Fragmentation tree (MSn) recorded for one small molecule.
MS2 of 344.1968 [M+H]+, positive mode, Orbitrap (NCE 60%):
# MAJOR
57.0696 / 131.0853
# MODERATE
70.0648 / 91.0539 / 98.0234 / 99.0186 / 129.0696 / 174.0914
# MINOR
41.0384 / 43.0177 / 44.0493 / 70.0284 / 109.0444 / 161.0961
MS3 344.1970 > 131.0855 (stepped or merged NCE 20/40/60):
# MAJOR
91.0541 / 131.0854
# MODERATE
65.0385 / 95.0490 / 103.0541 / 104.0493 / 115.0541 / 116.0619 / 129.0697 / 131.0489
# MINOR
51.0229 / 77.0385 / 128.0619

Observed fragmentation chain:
C19H26N3O3+ -(C9H15N3O3)-> C10H11+
FORMULA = C19H25N3O3
SMILES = CC(C)(C)c1ccc(C2CCCN2C(=O)CC2NC(=O)NC2=O)cc1
